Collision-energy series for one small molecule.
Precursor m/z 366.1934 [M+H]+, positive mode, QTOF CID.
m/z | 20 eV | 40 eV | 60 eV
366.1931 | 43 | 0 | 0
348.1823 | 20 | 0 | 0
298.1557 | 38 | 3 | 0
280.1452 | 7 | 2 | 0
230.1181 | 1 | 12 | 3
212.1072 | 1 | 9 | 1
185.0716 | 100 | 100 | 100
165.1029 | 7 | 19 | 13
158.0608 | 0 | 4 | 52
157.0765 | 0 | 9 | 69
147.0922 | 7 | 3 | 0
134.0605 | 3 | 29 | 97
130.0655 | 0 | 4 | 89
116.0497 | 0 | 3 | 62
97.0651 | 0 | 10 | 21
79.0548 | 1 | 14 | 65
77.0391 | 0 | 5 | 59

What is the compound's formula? C20H23N5O2
Suggested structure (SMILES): O=C(NC1CC(Cn2cccn2)CC1O)c1ccccc1Cn1cccn1
